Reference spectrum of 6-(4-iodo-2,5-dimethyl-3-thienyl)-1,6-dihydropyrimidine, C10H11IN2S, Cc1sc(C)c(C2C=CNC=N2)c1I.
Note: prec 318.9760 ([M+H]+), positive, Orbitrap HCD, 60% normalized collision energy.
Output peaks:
[81.0444, 9.3] [C4H5N2+],[132.0805, 13.6],[147.0261, 55.2] [C9H7S+],[148.0339, 38.0] [C9H8S+],[150.0369, 100.0] [C8H8NS+],[164.0527, 54.8] [C9H10NS+],[165.0606, 8.2] [C9H11NS+],[177.0481, 9.6] [C9H9N2S+]
